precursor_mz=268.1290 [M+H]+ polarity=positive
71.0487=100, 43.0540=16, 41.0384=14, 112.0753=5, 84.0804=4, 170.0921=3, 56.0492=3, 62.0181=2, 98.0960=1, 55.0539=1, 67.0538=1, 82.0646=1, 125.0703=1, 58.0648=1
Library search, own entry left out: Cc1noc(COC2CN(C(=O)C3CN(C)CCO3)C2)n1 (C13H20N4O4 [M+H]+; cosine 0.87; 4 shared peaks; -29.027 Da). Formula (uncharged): C12H17N3O4. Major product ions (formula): 71.0487 C4H7O+, 43.0540 C3H7+, 41.0384 C3H5+. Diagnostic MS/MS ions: 84.0804 = tetrahydropyridinium (piperidine type). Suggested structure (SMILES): O=C(C1CCCO1)N1CCC(c2n[nH]c(=O)o2)CC1. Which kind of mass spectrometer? Orbitrap ID-X. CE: NCE 60.
